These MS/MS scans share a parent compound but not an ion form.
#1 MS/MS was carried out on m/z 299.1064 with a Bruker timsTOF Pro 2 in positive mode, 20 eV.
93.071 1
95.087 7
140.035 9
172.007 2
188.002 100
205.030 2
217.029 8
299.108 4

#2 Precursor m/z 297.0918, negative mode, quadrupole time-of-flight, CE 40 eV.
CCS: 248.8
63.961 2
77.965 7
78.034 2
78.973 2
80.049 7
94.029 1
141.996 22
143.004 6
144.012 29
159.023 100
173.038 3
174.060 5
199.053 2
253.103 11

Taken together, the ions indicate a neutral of 298.0991 from 299.1064 as [M+H]+; 298.0991 from 297.0918 as [M-H]-.
Formula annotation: C13H18N2O4S. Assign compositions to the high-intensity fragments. from the [M+H]+ precursor, 217.029 C7H9N2O4S+; 188.002 C6H6NO4S+; 95.087 C7H11+. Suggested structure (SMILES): Cn1cc(S(=O)(=O)NCC2CC=CCC2)cc1C(=O)O.
